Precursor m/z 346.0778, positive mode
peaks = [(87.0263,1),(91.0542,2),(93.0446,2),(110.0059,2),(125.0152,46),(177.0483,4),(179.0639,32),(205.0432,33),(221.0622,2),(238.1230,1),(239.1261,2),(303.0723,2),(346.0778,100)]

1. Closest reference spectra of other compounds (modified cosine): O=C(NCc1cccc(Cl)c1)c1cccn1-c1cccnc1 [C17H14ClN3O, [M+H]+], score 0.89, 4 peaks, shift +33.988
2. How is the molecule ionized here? [M+H]+
3. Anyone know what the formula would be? C17H16ClN3OS
4. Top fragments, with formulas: 205.0432 C10H9N2OS+, 179.0639 C9H11N2S+, 177.0483 C9H9N2S+, 125.0152 C7H6Cl+
5. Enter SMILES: CCc1nc(-n2cccc2)sc1C(=O)NCc1ccccc1Cl
6. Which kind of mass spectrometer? Orbitrap ID-X
7. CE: NCE 30
